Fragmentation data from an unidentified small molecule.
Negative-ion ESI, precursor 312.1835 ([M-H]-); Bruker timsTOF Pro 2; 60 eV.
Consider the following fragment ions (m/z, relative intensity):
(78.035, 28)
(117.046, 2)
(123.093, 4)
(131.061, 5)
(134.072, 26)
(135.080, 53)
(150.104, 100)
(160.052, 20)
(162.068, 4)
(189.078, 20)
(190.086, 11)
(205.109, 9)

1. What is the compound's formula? C17H23N5O
2. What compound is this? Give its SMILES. CC(c1cccnc1)N(C)C(=O)Nc1cnc(C(C)(C)C)nc1
